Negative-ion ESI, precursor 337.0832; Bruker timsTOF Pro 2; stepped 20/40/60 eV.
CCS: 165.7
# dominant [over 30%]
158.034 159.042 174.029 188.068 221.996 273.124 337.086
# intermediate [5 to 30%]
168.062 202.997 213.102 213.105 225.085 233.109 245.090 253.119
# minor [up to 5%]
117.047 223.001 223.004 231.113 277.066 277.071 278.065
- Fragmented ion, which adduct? [M-H]-
- Top-ranked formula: C13H17F3N2O3S
- Compound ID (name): 2-[N-ethyl-4-methyl-3-(trifluoromethyl)benzenesulfonamido]-N-methylacetamide
- Which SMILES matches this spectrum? CCN(CC(=O)NC)S(=O)(=O)c1ccc(C)c(C(F)(F)F)c1
